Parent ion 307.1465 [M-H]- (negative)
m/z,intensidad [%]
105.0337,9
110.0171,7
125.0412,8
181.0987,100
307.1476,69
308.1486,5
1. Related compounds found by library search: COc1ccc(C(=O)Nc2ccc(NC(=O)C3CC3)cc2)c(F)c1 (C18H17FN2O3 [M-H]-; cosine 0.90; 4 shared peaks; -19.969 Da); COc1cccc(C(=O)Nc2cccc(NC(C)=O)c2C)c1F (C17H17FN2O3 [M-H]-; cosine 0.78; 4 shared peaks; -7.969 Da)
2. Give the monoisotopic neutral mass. 308.1536
3. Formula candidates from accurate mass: C16H21FN2O3 (+0.5 ppm), C13H26Cl2N4 (+1.1 ppm), C14H23F3N2S (+1.2 ppm); 26 CHNOPSFCl formulas within 10 ppm
4. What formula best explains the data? C16H21FN2O3
5. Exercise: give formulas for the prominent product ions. 181.0987 C9H13N2O2-; 125.0412 C7H6FO-; 105.0337 C7H5O-
6. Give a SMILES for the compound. COc1ccc(C(=O)NC2CCCCCC2C(N)=O)c(F)c1
7. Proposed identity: 2-(2-fluoro-4-methoxybenzamido)cycloheptane-1-carboxamide
8. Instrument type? Bruker timsTOF Pro 2
9. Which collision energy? stepped 20/40/60 eV
10. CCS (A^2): 175.6
